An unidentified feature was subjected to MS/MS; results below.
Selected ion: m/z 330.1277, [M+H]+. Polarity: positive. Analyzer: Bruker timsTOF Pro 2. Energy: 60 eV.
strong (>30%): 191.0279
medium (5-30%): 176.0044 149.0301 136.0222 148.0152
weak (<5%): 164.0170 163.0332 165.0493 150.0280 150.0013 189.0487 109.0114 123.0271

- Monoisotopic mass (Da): 329.1198
- MS2 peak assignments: 191.0279 C9H7N2OS+; 176.0044 C8H4N2OS+; 163.0332 C8H7N2S+
- Fragment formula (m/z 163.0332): C8H7N2S+
- Assign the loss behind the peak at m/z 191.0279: C8H13NO
- Give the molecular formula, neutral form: C17H19N3O2S
- Connectivity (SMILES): Cn1c(=NC(=O)C2(C(=O)NC3CC3)CCC2)sc2ccccc21
